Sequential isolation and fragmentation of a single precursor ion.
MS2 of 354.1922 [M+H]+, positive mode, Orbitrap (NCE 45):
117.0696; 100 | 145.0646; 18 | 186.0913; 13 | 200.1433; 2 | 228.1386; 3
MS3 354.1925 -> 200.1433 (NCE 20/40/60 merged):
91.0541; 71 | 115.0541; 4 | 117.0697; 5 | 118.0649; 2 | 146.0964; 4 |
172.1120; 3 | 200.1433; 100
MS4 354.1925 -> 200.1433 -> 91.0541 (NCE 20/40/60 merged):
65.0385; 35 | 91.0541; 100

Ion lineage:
C19H24N5O2+ -(C5H6N4O2)-> C14H18N+ -(C7H11N)-> C7H7+
- Suggest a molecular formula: C19H23N5O2
- Compound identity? 5-amino-1-[1-(1-phenylcyclopropanecarbonyl)piperidin-4-yl]-1H-imidazole-4-carboxamide
- Give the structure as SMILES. NC(=O)c1ncn(C2CCN(C(=O)C3(c4ccccc4)CC3)CC2)c1N
